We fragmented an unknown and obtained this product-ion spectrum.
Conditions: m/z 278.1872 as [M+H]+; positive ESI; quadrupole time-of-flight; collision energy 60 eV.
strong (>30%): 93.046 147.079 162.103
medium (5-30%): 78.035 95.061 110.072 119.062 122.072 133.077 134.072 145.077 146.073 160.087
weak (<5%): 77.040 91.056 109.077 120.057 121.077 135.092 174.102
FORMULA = C15H23N3O2
SMILES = Cc1ccnc(N2CCCC2C2COCCC2(C)O)n1
